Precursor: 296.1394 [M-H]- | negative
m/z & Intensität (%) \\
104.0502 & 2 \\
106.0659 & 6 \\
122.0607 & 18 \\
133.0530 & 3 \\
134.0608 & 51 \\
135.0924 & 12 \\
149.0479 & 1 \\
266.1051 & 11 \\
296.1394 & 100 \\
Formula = C17H19N3O2
Smiles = CNCc1ccc(NC(=O)c2c[nH]c3c2C(=O)CCC3)cc1
Instrument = Orbitrap ID-X
Collision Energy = merged NCE 20/45/60
